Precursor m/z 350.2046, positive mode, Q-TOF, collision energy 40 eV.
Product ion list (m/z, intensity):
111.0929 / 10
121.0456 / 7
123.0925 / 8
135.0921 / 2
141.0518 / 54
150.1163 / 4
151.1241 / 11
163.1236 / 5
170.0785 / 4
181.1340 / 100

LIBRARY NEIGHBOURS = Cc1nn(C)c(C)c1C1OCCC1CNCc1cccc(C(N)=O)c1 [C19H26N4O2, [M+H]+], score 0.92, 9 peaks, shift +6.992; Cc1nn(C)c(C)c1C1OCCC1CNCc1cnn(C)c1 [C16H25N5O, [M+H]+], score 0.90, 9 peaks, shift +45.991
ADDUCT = [M+H]+
FORMULA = C19H25F2N3O
PRECURSOR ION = C19H26F2N3O+
FRAGMENTS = 181.1340 C10H17N2O+, 170.0785 C9H10F2N+, 141.0518 C8H7F2+, 111.0929 C6H11N2+
GROUPS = secondary amine, benzene ring, pyrazole, aryl fluoride
SMILES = Cc1nn(C)c(C)c1C1OCCC1CNC(C)c1cc(F)ccc1F
NAME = [1-(2,5-difluorophenyl)ethyl]({[2-(1,3,5-trimethyl-1H-pyrazol-4-yl)oxolan-3-yl]methyl})amine
